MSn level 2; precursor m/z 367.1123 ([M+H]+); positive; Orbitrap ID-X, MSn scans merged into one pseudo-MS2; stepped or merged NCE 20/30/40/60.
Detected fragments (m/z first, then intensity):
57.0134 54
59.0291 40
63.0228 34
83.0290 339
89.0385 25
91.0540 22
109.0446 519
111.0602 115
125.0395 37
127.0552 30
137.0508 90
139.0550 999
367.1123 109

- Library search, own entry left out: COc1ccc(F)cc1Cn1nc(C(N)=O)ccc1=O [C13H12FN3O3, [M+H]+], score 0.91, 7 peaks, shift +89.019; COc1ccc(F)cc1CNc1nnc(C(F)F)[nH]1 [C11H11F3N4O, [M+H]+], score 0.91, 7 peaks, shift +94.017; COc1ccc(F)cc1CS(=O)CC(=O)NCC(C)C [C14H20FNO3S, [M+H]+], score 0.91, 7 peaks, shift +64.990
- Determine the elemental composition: C17H19FN2O4S
- For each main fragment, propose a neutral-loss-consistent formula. 139.0550 C8H8FO+, 125.0395 C7H6FO+, 111.0602 C7H8F+, 109.0446 C7H6F+, 83.0290 C5H4F+
- Assigned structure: COc1ccc(Cn2cccc(S(=O)(=O)N3CCCC3)c2=O)cc1F
- What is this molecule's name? 1-[(3-FLUORO-4-METHOXYPHENYL)METHYL]-3-(PYRROLIDINE-1-SULFONYL)-1,2-DIHYDROPYRIDIN-2-ONE
